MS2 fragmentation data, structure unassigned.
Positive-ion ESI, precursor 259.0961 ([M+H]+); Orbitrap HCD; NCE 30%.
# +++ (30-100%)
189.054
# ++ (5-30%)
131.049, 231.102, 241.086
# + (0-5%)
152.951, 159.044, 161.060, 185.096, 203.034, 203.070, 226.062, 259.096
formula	C15H14O4
np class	Shikimates and Phenylpropanoids / Coumarins
smiles	C=C(C)C(=O)Cc1c(OC)ccc2ccc(=O)oc12
name	Murrayone
